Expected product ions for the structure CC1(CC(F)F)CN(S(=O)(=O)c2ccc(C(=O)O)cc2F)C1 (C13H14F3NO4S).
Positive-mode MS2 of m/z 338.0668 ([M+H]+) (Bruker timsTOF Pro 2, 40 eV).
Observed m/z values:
dominant, > 30 %: [83.0300, 202.9827 [C7H4FO4S+]]
intermediate, 5–30 %: [79.0556, 92.9985, 111.0267, 139.0196, 139.0233, 155.0130, 155.0189]
minor, ≤ 5 %: [114.0698 [C6H9FN+]]
Collision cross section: 166.5
